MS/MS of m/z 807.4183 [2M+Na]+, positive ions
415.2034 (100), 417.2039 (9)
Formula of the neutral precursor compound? C21H32N2O3S
MS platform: Bruker timsTOF Pro 2
Energy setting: 20 eV
Collision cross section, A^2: 280.3
